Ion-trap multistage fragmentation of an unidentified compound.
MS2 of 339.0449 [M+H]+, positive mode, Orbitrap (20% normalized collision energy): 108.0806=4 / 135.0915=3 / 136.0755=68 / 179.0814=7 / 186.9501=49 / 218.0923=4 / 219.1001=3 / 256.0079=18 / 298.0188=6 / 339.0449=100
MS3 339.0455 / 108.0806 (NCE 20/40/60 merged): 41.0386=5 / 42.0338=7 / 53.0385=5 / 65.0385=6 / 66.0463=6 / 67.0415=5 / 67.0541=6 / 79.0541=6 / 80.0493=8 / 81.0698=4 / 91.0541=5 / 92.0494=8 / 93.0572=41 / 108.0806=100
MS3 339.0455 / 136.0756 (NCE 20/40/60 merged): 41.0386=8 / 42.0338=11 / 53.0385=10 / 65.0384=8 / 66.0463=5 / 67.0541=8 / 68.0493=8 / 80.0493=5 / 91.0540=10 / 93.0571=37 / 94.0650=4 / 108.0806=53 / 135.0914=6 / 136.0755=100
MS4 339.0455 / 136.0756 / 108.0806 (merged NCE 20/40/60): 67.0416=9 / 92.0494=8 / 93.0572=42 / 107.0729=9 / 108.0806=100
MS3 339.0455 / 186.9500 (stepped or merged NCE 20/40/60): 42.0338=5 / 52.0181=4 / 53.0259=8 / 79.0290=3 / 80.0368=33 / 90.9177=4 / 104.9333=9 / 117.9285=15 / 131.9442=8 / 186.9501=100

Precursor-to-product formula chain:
C13H16BrN4O2+, minus C6H6BrN3O2 gives C7H10N+
C13H16BrN4O2+, minus C5H6BrN3O gives C8H10NO+, minus CO gives C7H10N+
C13H16BrN4O2+, minus C8H12N2O gives C5H4BrN2O+
Q: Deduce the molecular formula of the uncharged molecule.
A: C13H15BrN4O2
Q: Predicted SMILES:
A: Cc1cc(C2CCCN2C(=O)c2c(Br)cnn2C)on1
Q: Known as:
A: 5-[1-(4-BROMO-1-METHYL-1H-PYRAZOLE-5-CARBONYL)PYRROLIDIN-2-YL]-3-METHYL-1,2-OXAZOLE
